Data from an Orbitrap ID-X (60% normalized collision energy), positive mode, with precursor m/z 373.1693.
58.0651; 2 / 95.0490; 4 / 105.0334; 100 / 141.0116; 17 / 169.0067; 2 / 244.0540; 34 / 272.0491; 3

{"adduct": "[M+H]+", "candidate_formulas": "C19H24N4O2S (+0.1 ppm), C14H27F3N4S2 (-2.4 ppm), C18H29ClN2O2S (-4.8 ppm); 40 CHNOPSFCl formulas within 5 ppm", "formula": "C19H24N4O2S", "fragments": "244.0540 C12H10N3OS+, 105.0334 C7H5O+, 95.0490 C6H7O+", "diagnostic_ions": "105.0334 = benzoyl", "smiles": "CC(C)N(C(=O)CSc1ccc(NC(=O)c2ccccc2)nn1)C(C)C"}
